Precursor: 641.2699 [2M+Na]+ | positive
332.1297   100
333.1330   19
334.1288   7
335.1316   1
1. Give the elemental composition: C16H23NO3S
2. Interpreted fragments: 332.1297 C16H23NNaO3S+
3. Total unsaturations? 6
4. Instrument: Bruker timsTOF Pro 2
5. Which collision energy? 20 eV
6. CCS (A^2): 238.9
